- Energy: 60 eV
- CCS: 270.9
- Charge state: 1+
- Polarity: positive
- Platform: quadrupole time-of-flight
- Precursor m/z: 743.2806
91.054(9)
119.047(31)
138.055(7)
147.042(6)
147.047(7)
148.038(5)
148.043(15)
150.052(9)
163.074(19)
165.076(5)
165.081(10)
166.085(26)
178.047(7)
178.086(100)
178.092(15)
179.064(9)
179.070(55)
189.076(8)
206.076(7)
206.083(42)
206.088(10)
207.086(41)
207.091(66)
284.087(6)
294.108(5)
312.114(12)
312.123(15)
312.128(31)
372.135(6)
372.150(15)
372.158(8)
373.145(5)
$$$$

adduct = [2M+H]+
formula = C20H21NO6
fragments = 206.083 C11H12NO3+, 179.070 C10H11O3+, 178.086 C10H12NO2+, 166.085 C9H12NO2+, 163.074 C10H11O2+
smiles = COC(=O)Cc1ccc(OCC(=O)Nc2ccc3c(c2)OCCCO3)cc1
